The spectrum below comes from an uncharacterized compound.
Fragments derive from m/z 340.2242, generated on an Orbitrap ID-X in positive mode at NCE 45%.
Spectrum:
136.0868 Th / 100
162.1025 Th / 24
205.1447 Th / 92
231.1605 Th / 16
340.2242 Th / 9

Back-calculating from [M+H]+, 340.2242 - 1.0073 yields a neutral mass of 339.2169 Da.
For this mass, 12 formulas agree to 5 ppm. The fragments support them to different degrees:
C18H25N7 -0.6 ppm, 100%
C17H29N3O4 +3.3 ppm, 53%
C15H26FN7O -4.0 ppm, 100%
Result: C18H25N7 (-0.6 ppm, RDBE 10). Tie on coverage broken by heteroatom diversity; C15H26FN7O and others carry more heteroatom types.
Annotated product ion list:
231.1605 C13H19N4+, loss of C5H7N3
205.1447 C11H17N4+, loss of C7H9N3
162.1025 C9H12N3+, loss of C9H14N4
136.0868 C7H10N3+, loss of C11H16N4
Fragment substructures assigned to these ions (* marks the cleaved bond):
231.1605 *CCN(CC*)c1nc(C)cc(N2CCCC2)n1
162.1025 *c1nc(C)cc(N2CCCC2)n1
Identified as 4-methyl-2-[4-(6-methylpyridazin-3-yl)piperazin-1-yl]-6-(pyrrolidin-1-yl)pyrimidine (C18H25N7); SMILES: Cc1ccc(N2CCN(c3nc(C)cc(N4CCCC4)n3)CC2)nn1
